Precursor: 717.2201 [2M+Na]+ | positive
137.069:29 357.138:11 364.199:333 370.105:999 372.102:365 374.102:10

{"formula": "C16H18ClN5O2", "smiles": "CCN1CN(C(=O)Nc2cc(C)n(-c3cccc(Cl)c3)n2)CC1=O", "instrument": "Bruker timsTOF Pro 2", "collision_energy": "20/40/60 eV combined", "ccs": "262.7"}
